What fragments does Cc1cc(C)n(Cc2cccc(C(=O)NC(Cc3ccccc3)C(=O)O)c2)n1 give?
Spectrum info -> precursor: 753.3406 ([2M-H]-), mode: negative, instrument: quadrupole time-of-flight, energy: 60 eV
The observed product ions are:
- 91.0553; 8
- 95.0614; 13
- 144.0452; 5
- 147.0447; 3
- 185.1084; 13
- 210.1041; 2
- 228.1144; 29
- 236.1076; 9
- 240.1132; 2
- 332.1764; 100
- 376.1659; 53
